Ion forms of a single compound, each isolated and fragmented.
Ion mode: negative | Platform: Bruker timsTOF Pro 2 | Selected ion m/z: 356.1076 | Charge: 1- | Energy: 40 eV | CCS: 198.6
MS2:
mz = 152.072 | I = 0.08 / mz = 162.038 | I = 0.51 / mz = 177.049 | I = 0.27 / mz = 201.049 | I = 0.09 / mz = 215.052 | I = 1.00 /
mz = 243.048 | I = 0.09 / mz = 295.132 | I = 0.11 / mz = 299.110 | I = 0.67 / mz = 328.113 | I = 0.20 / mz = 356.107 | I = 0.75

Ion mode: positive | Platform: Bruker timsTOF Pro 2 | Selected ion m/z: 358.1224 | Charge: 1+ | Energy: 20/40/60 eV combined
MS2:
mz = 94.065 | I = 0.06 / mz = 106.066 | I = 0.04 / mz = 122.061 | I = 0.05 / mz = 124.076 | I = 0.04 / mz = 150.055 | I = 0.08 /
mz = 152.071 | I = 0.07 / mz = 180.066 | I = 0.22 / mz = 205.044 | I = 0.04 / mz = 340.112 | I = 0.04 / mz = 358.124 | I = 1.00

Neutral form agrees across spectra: 357.1149 from 356.1076 as [M-H]-; 357.1151 from 358.1224 as [M+H]+.
- Deduce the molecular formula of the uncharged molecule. C18H19N3O3S
- Major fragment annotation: from the [M+H]+ precursor, 180.066 C9H10NO3+, 152.071 C8H10NO2+, 150.055 C8H8NO2+, 122.061 C7H8NO+, 94.065 C6H8N+
- What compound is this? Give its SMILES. O1CCC(c2nc(C(=O)Nc3nc4c(C)cc(C)cc4s3)co2)CC1
